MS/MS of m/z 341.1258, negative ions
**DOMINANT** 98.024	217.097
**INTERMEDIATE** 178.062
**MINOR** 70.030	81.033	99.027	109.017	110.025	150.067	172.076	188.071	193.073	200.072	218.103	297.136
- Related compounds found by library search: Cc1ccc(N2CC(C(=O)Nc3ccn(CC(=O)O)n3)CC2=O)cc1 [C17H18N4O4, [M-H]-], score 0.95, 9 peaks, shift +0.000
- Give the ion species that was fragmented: [M-H]-
- Which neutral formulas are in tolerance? C17H18N4O4 (+0.8 ppm), C14H19FN4O5 (-2.5 ppm), C14H22ClF3N2O2 (+2.6 ppm), C12H21ClF6N2 (+9.7 ppm); 67 CHNOPSFCl formulas within 10 ppm
- what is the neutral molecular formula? C17H18N4O4
- Note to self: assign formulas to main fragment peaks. 217.097 C12H13N2O2-; 188.071 C11H10NO2-; 178.062 C8H8N3O2-; 150.067 C7H8N3O-; 98.024 C4H4NO2-
- Candidate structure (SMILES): O=C1CC(C(=O)Nc2ccn(CC(=O)O)n2)CN1Cc1ccccc1
- MS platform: Bruker timsTOF Pro 2
- Collision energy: 40 eV
- Collision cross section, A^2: 178.2
